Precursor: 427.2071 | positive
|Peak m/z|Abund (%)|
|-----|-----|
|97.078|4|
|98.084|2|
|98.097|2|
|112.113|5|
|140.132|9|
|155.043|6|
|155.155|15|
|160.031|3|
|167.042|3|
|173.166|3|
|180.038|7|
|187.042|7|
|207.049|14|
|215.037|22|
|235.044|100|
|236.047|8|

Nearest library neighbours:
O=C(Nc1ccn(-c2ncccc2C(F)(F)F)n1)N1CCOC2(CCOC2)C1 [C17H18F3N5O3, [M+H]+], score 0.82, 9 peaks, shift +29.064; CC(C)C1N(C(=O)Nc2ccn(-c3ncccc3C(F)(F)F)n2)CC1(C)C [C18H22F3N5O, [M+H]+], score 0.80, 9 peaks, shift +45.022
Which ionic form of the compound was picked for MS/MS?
[M+H]+
Possible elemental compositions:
C19H25F3N6O2 (+1.7 ppm), C13H27FN8O7 (+2.7 ppm), C24H28ClFN4 (+2.7 ppm), C18H35FN2O4S2 (-5.6 ppm), C21H34F4S2 (-9.3 ppm); 131 CHNOPSFCl formulas within 10 ppm
What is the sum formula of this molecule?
C19H25F3N6O2
Rings/DBs:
9
Which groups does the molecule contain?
alcohol, tertiary amine, urea, pyridine, piperazine, pyrazole, trifluoromethyl
Annotation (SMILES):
C1CN(C(=O)Nc2ccn(-c3ncccc3C(F)(F)F)n2)C(C)CN1CC(C)(C)O
Which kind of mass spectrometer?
Bruker timsTOF Pro 2
Energy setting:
60 eV
Collision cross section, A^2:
195.1
